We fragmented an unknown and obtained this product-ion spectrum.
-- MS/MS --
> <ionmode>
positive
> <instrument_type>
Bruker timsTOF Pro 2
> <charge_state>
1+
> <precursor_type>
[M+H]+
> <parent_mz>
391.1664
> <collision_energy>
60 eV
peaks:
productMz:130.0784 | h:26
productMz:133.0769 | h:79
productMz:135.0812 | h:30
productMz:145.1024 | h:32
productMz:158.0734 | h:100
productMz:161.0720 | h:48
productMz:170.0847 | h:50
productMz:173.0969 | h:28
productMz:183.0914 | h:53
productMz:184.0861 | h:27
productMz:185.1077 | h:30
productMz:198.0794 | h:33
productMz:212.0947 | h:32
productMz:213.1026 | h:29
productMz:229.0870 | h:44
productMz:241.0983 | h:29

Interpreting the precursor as [M+H]+ gives M = 391.1664 - 1.0073, i.e. 390.1591 Da.
Even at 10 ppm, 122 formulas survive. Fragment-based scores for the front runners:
C20H23FN2O5 +0.1 ppm, 100%
C16H22N8O2S +1.2 ppm, 100%
C13H23FN8O3S -1.7 ppm, 95%
C23H22N2O4 +3.0 ppm, 100%
Rather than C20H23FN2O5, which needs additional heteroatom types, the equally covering C23H22N2O4 is selected (+3.0 ppm, RDBE 14).
Major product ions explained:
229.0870 C14H13O3+, loss of C9H10N2O
212.0947 C13H12N2O+, loss of C10H11O3
198.0794 C12H10N2O+, loss of C11H13O3
183.0914 C12H11N2+, loss of C11H12O4
170.0847 C11H10N2+, loss of C12H13O4
161.0720 C9H9N2O+, loss of C14H14O3
158.0734 C11H10O+, loss of C12H13N2O3
145.1024 C11H13+, loss of C12H10N2O4
133.0769 C8H9N2+, loss of C15H14O4
Interpreted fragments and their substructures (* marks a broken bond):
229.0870 *C(=O)c1ccc(COc2ccc(C)cc2C)o1
161.0720 *N1CC(=O)N(C)c2ccccc21
Compound: c1(COc2ccc(C)cc2C)ccc(C(=O)N2CC(=O)N(C)c3ccccc32)o1; Formula: C23H22N2O4
